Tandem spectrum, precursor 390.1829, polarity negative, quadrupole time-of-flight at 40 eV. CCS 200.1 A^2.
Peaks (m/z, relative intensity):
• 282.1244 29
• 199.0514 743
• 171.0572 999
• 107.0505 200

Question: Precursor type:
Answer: [M-H]-
Question: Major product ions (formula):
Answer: 199.0514 C11H7N2O2-; 171.0572 C10H7N2O-; 107.0505 C7H7O-
Question: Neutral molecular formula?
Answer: C23H25N3O3
Question: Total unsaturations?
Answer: 13
Question: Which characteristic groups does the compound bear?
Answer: amide, benzene ring, piperidine, pyrimidine
Question: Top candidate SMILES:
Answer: Cc1ccc(OC2CCN(C(=O)CCc3nc4ccccc4c(=O)[nH]3)CC2)cc1
